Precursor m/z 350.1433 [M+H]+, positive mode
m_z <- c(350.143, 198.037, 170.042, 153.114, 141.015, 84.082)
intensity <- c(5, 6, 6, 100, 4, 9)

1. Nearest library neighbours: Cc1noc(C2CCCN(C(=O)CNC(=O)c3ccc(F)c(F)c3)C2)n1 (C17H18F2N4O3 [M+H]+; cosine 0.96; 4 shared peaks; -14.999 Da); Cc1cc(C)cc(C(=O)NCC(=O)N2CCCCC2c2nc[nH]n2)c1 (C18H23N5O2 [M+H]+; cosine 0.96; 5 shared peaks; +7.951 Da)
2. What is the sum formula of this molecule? C16H17F2N5O2
3. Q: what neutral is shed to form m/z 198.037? C7H12N4
4. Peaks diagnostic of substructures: 84.082 = tetrahydropyridinium (piperidine type)
5. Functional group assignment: amide, benzene ring, piperidine, aryl fluoride
6. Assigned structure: O=C(NCC(=O)N1CCCCC1c1nc[nH]n1)c1ccc(F)cc1F
7. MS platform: Bruker timsTOF Pro 2
8. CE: 20 eV
9. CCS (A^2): 178.2
